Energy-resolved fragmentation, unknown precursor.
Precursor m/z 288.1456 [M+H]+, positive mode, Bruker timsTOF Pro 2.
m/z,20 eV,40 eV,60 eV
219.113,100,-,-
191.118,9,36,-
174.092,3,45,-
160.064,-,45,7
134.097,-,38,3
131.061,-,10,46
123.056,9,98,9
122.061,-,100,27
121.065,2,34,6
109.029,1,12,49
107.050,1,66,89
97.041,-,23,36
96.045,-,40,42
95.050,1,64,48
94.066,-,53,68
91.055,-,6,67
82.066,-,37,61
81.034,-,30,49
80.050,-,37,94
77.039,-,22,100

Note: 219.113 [C12H15N2O2+] is the top peak at low CE, replaced by 77.039 [C6H5+] once the energy is high.
FORMULA: C14H17N5O2
SMILES: n1nccn1Cc1ccc(C(=O)N2CC3CCC3(N)C2)o1
NAME: rac-(1R,5S)-3-{5-[(1H-1,2,3-triazol-1-yl)methyl]furan-2-carbonyl}-3-azabicyclo[3.2.0]heptan-1-amine
